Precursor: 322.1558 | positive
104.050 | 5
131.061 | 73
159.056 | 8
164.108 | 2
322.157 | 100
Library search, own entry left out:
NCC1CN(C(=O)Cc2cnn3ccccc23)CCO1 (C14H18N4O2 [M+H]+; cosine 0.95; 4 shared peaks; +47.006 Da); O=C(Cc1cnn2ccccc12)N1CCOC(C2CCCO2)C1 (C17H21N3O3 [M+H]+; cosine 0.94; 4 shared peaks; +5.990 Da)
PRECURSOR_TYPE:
[M+H]+
Formula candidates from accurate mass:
C14H22F3N3S (-0.4 ppm), C13H24ClF4NO (+0.8 ppm), C11H21ClFN7O (+1.6 ppm), C19H19N3O2 (+2.5 ppm); 33 CHNOPSFCl formulas within 10 ppm
Empirical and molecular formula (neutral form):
C19H19N3O2
Sum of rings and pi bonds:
12
Molecular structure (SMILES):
Cc1ccc2c(c1)N(C(=O)Cc1c[nH]c3ncccc13)CC(C)O2
Which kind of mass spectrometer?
Bruker timsTOF Pro 2
Which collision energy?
20/40/60 eV combined
Collision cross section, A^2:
181.0
